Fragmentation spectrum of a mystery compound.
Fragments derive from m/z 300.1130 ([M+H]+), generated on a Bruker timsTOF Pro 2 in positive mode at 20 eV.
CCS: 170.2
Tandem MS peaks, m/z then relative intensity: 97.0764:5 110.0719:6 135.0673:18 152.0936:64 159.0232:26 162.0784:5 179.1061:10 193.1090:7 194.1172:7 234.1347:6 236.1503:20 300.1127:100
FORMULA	C11H17N5O3S
SMILES	CCn1cc(S(=O)(=O)Nc2noc(C(C)(C)C)n2)cn1
